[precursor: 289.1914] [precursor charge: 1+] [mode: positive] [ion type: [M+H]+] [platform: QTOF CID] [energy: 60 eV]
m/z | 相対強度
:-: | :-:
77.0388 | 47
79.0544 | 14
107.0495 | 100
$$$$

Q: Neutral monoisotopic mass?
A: 288.1838
Q: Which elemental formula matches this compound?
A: C17H24N2O2
Q: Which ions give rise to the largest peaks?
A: 107.0495 C7H7O+; 79.0544 C6H7+; 77.0388 C6H5+
Q: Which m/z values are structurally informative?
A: 77.0388 = phenyl
Q: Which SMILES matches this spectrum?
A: O=C(NCC1CC1)C1(NCc2cccc(O)c2)CCCC1
